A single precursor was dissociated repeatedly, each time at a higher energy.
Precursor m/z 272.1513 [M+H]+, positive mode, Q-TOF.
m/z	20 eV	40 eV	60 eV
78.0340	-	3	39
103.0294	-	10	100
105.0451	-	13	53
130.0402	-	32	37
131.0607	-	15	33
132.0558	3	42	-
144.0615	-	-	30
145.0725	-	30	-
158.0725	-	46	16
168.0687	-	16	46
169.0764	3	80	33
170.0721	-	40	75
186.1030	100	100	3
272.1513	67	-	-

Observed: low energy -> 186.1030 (C11H12N3+) base peak; high energy -> 103.0294 (C6H3N2+) base peak.
Annotate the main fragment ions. 186.1030 C11H12N3+, 170.0721 C10H8N3+, 169.0764 C11H9N2+, 168.0687 C11H8N2+, 158.0725 C9H8N3+, 132.0558 C7H6N3+, 131.0607 C8H7N2+, 130.0402 C7H4N3+. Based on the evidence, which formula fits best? C14H17N5O. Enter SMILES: c1cnc(C#N)c(N2CCCC(N3CCNC3=O)C2)c1. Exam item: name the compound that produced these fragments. 3-[3-(2-oxoimidazolidin-1-yl)piperidin-1-yl]pyridine-2-carbonitrile.
